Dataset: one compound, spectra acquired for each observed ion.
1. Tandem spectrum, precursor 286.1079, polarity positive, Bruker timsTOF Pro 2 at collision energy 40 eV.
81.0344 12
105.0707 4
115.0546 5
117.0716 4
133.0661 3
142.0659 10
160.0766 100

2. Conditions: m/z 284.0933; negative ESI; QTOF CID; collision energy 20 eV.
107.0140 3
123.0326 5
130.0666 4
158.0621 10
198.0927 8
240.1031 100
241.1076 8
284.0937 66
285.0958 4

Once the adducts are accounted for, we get 285.1006 from 286.1079 as [M+H]+; 285.1006 from 284.0933 as [M-H]-.
Which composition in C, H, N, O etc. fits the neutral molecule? C16H15NO4. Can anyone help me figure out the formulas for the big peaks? from the [M+H]+ precursor, 160.0766 C10H10NO+; 142.0659 C10H8N+; 115.0546 C9H7+; 105.0707 C8H9+; 81.0344 C5H5O+. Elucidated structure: O=C(O)c1cccc2c1CN(C(=O)Cc1ccoc1)CC2.
